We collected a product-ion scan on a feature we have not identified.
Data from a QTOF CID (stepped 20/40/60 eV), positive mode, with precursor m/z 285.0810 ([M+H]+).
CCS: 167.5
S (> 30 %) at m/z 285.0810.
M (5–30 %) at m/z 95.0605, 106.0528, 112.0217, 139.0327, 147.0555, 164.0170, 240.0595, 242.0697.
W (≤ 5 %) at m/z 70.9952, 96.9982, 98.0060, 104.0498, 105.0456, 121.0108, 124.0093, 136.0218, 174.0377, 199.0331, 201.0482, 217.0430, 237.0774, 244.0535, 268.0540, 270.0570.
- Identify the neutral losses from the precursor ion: H3N (ammonia) to 268.0540; CH3NO (formamide (or NH3 + CO)) to 240.0595
- Provide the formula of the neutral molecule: C14H12N4OS
- Identify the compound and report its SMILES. Cn1cc(-c2csc(-c3cccc(C(N)=O)c3)n2)cn1
